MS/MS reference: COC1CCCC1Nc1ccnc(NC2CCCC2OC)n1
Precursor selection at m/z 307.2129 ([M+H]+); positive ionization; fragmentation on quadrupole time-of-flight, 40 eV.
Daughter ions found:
- ABUNDANT (above 30% of base peak): 177.114, 243.161, 275.188
- LESS ABUNDANT (5-30%): 111.067, 160.088, 209.141
